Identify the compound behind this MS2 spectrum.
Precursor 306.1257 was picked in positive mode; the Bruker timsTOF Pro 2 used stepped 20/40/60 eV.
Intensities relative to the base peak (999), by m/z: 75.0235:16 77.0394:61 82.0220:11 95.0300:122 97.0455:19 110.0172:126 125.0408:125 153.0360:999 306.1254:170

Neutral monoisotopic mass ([M+H]+): 306.1257 - 1.0073 = 305.1184 Da
42 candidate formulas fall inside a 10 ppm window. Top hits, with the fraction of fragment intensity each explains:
C12H17F2N3O4 -0.9 ppm, 100%
C15H16FN3O3 +2.8 ppm, 100%
C13H18F3N3S +3.5 ppm, 100%
C8H13F2N9O2 +7.9 ppm, 100%
Spectrum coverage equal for C15H16FN3O3 and C12H17F2N3O4. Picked C15H16FN3O3, +2.8 ppm, RDBE 9.
Diagnostic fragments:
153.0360 C8H6FO2+, loss of C7H11N3O
125.0408 C7H6FO+, loss of C8H11N3O2
95.0300 C6H4F+, loss of C9H13N3O3
Bond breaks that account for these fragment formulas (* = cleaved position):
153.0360 *C(=O)c1cccc(OC)c1F
125.0408 *c1cccc(OC)c1F
95.0300 *c1cccc(*)c1F
Best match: 5-[1-(2-fluoro-3-methoxybenzoyl)pyrrolidin-3-yl]-3-methyl-1,2,4-oxadiazole (C15H16FN3O3), SMILES COc1cccc(C(=O)N2CCC(c3nc(C)no3)C2)c1F
